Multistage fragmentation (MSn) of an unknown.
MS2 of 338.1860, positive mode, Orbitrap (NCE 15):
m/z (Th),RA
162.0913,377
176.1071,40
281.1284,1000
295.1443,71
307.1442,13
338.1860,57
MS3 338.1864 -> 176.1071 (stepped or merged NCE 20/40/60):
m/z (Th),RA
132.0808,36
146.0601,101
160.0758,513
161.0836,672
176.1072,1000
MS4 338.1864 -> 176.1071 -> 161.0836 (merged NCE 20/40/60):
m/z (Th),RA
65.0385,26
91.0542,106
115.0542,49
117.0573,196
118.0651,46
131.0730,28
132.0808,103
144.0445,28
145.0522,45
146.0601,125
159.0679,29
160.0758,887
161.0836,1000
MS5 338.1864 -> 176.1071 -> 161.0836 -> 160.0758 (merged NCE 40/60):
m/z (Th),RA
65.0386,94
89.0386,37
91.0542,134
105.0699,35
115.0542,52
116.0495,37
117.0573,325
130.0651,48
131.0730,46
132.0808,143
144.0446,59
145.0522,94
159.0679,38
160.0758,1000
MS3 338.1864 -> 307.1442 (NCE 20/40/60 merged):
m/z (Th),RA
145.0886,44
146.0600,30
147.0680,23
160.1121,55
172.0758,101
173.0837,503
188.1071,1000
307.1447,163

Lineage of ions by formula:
C20H24N3O2+ -(C9H10N2O)-> C11H14NO+ -(CH3)-> C10H11NO+ -(H)-> C10H10NO+
C20H24N3O2+ -(CH5N)-> C19H19N2O2+
How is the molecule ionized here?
[M+H]+
Candidate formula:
C20H23N3O2
Superclass/class:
Indoles and derivatives / Pyrroloindoles
Enter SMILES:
CN1CCC2(C)c3cc(OC(=O)Nc4ccccc4)ccc3N(C)C12
Which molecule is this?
Phenserine
